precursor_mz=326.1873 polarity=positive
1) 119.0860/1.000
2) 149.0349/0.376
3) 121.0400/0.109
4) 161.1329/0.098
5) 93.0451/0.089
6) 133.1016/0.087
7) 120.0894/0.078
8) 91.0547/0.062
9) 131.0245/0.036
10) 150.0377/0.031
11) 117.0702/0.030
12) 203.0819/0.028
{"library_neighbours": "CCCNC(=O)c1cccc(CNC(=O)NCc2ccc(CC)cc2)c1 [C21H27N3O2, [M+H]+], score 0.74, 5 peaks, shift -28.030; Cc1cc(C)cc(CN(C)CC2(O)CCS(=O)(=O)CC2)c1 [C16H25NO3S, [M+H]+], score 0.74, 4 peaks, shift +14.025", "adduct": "[M+H]+", "candidate_formulas": "C19H23N3O2 (+3.1 ppm), C9H21F2N9O2 (+4.3 ppm), C14H23F4N3O (+7.1 ppm); 27 CHNOPSFCl formulas within 10 ppm", "formula": "C19H23N3O2", "fragments": "161.1329 C12H17+; 149.0349 C7H5N2O2+; 133.1016 C10H13+; 131.0245 C7H3N2O+; 121.0400 C6H5N2O+; 119.0860 C9H11+; 93.0451 C5H5N2+; 91.0547 C7H7+", "smiles": "CCc1ccc(C(C)(C)CNC(=O)c2cccnc2C(N)=O)cc1", "instrument": "Bruker timsTOF Pro 2", "collision_energy": "40 eV", "ccs": "179.2"}
